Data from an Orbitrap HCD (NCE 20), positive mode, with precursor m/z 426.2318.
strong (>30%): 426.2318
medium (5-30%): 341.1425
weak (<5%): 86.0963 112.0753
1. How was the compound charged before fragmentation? [M+H]+
2. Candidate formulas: C23H31N5OS (-1.0 ppm), C18H34F2N3O4P (-2.3 ppm), C20H32FN5O2S (-3.6 ppm), C14H30F2N9O2P (+4.0 ppm), C19H33F2NO7 (+4.7 ppm); 41 CHNOPSFCl formulas within 5 ppm
3. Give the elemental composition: C23H31N5OS
4. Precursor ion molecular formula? C23H32N5OS+
5. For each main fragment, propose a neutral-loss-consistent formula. 341.1425 C18H21N4OS+
6. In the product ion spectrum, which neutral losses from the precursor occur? C5H11N (piperidine) to 341.1425
7. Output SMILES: O=C(NCCN1CCCCC1)C1CCN(c2nccnc2Sc2ccccc2)CC1
8. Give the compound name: 1-[3-(PHENYLSULFANYL)PYRAZIN-2-YL]-N-[2-(PIPERIDIN-1-YL)ETHYL]PIPERIDINE-4-CARBOXAMIDE
